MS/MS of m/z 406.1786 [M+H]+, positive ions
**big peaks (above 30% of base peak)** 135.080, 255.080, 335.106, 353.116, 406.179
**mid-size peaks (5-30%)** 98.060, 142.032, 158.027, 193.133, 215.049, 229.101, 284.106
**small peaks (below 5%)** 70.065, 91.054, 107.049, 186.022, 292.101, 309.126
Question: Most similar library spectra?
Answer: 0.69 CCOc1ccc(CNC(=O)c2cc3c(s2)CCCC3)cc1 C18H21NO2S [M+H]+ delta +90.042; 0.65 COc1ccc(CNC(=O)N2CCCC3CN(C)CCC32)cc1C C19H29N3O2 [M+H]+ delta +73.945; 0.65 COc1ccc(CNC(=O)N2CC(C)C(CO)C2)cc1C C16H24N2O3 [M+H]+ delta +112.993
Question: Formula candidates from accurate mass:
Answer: C21H20FN7O (0.0 ppm), C15H34Cl2N3O3P (-0.4 ppm), C20H27N3O4S (-2.2 ppm), C14H26F3N3O7 (-2.4 ppm); 59 CHNOPSFCl formulas within 5 ppm
Question: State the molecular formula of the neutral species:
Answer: C20H27N3O4S
Question: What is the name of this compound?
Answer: N-[(4-ETHOXYPHENYL)METHYL]-1,2-DIMETHYL-5-(PYRROLIDINE-1-CARBONYL)-1H-PYRROLE-3-SULFONAMIDE
Question: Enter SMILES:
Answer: CCOc1ccc(CNS(=O)(=O)c2cc(C(=O)N3CCCC3)n(C)c2C)cc1
Question: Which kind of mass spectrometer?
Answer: Orbitrap ID-X
Question: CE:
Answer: NCE 20
